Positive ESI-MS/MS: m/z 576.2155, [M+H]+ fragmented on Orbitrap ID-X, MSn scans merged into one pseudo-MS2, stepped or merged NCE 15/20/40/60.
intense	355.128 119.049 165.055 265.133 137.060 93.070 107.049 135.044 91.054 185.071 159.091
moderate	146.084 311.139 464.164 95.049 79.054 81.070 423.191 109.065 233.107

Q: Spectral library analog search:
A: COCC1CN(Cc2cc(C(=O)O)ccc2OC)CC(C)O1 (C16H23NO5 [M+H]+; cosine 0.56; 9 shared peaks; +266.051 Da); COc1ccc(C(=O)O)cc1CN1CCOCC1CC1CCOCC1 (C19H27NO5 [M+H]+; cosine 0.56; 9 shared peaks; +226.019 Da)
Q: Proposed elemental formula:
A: C31H33N3O6S
Q: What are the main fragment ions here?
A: 265.133 C17H17N2O+, 185.071 C11H9N2O+, 137.060 C8H9O2+, 135.044 C8H7O2+, 119.049 C8H7O+, 107.049 C7H7O+, 93.070 C7H9+, 91.054 C7H7+
Q: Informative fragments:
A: 135.044 = methylenedioxybenzyl or methoxybenzoyl; 91.054 = benzyl/tropylium
Q: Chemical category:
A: Benzenesulfonamides
Q: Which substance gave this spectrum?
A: zafirlukast
Q: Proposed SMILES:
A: COc1cc(C(=O)NS(=O)(=O)c2ccccc2C)ccc1Cc1cn(C)c2ccc(NC(=O)OC3CCCC3)cc12
